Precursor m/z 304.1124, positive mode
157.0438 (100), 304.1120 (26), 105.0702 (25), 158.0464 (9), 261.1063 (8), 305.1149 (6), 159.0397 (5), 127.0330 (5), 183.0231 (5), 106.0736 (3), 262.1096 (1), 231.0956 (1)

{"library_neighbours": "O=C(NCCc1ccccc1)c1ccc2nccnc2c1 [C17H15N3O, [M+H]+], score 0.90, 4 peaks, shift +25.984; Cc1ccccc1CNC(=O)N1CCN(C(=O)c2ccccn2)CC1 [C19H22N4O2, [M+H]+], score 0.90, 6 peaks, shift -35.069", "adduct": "[M+H]+", "formula": "C15H17N3O2S", "precursor_ion": "C15H18N3O2S+", "fragments": "157.0438 C6H9N2OS+, 127.0330 C5H7N2S+, 105.0702 C8H9+", "smiles": "Cc1cccc(CNC(=O)Nc2nc3c(s2)COCC3)c1", "instrument": "Bruker timsTOF Pro 2", "collision_energy": "20 eV", "ccs": "172.1"}
